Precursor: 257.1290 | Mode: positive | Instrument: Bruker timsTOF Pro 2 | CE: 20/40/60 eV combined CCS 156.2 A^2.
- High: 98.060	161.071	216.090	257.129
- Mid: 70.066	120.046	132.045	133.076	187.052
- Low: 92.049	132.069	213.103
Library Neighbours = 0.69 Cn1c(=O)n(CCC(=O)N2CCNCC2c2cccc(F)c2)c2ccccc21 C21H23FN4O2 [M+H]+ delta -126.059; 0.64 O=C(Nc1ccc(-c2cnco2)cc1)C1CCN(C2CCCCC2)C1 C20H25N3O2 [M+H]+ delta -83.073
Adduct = [M+H-H2O]+
Candidate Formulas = C15H18N2O3 (+2.0 ppm), C15H18F4 (-7.9 ppm), C15H21ClF2 (+8.4 ppm); 18 CHNOPSFCl formulas within 10 ppm
Formula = C15H18N2O3
Smiles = C=CCOc1ccccc1C(=O)NCC1CCC(=O)N1
